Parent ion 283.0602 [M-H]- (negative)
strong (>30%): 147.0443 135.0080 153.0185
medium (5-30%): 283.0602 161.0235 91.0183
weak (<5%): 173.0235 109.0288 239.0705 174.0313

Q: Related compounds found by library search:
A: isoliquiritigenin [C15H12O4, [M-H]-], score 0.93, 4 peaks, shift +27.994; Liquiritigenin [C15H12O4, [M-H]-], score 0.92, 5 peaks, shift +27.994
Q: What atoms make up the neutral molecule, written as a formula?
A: C16H12O5
Q: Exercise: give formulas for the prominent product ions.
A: 173.0235 C10H5O3-; 161.0235 C9H5O3-; 147.0443 C9H7O2-; 135.0080 C7H3O3-; 91.0183 C6H3O-
Q: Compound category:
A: Homoisoflavonoids
Q: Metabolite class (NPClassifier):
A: Shikimates and Phenylpropanoids > Flavonoids
Q: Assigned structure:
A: O=C1C(=Cc2ccc(O)c(O)c2)COc2cc(O)ccc21
Q: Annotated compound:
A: Sappanone a
Q: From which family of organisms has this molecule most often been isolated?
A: Fabaceae
Q: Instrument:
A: Orbitrap ID-X
Q: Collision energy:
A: NCE 30
